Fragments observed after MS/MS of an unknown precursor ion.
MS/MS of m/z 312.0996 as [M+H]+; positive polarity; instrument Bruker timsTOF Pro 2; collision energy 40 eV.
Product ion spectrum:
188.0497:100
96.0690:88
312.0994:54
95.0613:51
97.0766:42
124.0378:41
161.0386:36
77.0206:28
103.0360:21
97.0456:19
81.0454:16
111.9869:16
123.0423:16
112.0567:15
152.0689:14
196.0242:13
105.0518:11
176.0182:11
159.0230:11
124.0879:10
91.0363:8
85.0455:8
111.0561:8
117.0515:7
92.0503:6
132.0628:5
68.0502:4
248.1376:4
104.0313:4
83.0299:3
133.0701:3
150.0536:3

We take [M+H]+, so the intact neutral weighs 312.0996 - 1.0073 = 311.0923 Da.
Candidate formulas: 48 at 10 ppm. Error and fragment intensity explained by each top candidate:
C9H10F5N7 +1.7 ppm, 96%
C11H16F3N3O2S +2.5 ppm, 100%
C11H11F2N7O2 -6.1 ppm, 95%
C12H15FN5O2P -7.8 ppm, 97%
Fragments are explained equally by C11H16F3N3O2S and C12H15FN5O2P; identified formula C11H16F3N3O2S (+2.5 ppm, RDBE 4).
Fragment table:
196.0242 C6H8F2NO2S+, loss of C5H9FN2
188.0497 C6H10N3O2S+, loss of C5H7F3
161.0386 C5H9N2O2S+, loss of C6H8F3N
152.0689 C6H9F3N+, loss of C5H8N2O2S
123.0423 C5H6F3+, loss of C6H11N3O2S
103.0360 C5H5F2+, loss of C6H12FN3O2S
97.0766 C5H9N2+, loss of C6H8F3NO2S
96.0690 C5H8N2+, loss of C6H9F3NO2S
77.0206 C3H3F2+, loss of C8H14FN3O2S
Here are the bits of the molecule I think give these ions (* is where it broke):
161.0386 *S(=O)(=O)c1c(C)cnn1C
152.0689 *N1CC(C)(CC(F)(F)F)C1
97.0766 *c1c(C)cnn1C
96.0690 *c1c(C)cnn1C
Identity: 1,4-dimethyl-5-{[3-methyl-3-(2,2,2-trifluoroethyl)azetidin-1-yl]sulfonyl}-1H-pyrazole, C11H16F3N3O2S, structure Cc1cnn(C)c1S(=O)(=O)N1CC(C)(CC(F)(F)F)C1.
